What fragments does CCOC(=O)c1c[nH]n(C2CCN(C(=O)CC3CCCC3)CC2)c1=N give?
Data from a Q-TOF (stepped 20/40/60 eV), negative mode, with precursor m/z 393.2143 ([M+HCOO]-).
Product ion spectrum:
- INTENSE (>30%): 347.210 154.063 108.021
- MODERATE (5-30%): 237.136
- FAINT (<5%): 126.093
